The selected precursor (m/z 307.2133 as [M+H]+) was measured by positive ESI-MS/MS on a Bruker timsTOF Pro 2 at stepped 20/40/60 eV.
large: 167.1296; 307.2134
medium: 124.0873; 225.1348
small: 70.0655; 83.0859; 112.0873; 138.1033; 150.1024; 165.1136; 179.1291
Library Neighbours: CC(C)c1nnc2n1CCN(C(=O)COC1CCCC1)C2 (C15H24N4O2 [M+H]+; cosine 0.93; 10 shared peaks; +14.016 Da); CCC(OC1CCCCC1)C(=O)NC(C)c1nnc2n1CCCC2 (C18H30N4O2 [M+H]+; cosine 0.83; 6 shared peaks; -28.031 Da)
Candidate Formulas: C9H26N10S (-0.8 ppm), C16H26N4O2 (+1.5 ppm), C15H31ClN2O2 (-4.5 ppm); 11 CHNOPSFCl formulas within 10 ppm
Formula: C16H26N4O2
Smiles: CC(C)c1nnc2n1CCN(C(=O)COC1CCCCC1)C2
